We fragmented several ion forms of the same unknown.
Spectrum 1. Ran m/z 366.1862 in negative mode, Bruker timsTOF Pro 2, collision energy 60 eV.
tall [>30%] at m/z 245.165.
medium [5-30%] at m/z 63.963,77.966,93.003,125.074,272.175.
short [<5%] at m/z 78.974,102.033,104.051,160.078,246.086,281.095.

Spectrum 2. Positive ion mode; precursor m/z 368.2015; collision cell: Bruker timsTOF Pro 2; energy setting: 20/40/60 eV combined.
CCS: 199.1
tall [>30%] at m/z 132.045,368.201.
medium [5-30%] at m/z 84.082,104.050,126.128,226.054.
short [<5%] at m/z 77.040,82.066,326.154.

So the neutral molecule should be 367.1935 from 366.1862 as [M-H]-, 367.1942 from 368.2015 as [M+H]+.
Q: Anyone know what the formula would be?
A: C18H29N3O3S
Q: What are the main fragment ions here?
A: from the [M+H]+ precursor, 226.054 C10H12NO3S+, 132.045 C8H6NO+, 126.128 C8H16N+, 104.050 C7H6N+, 84.082 C5H10N+
Q: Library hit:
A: 4-(ethanesulfonamidomethyl)-N-[4-methyl-1-(propan-2-yl)pyrrolidin-3-yl]benzamide
Q: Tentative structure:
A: CCS(=O)(=O)NCc1ccc(C(=O)NC2CN(C(C)C)CC2C)cc1
